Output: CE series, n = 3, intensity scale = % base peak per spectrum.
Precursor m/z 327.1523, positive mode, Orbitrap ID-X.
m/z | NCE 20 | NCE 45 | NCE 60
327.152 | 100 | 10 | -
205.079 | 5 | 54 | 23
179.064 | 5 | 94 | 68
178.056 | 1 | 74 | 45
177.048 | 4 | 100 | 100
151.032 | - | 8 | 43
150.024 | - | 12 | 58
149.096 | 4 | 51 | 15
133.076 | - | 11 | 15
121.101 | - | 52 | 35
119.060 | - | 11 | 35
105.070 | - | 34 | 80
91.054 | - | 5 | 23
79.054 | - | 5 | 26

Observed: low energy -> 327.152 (C19H23N2OS+) base peak; high energy -> 177.048 (C9H9N2S+) base peak.
{"adduct": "[M+H]+", "fragments": "205.079 C11H13N2S+; 179.064 C9H11N2S+; 178.056 C9H10N2S+; 177.048 C9H9N2S+; 151.032 C7H7N2S+; 150.024 C7H6N2S+; 149.096 C10H13O+; 133.076 C8H9N2+", "formula": "C19H22N2OS", "smiles": "c1cccc2nc(SCCOc3ccc(C)c(C)c3)n(CC)c12"}
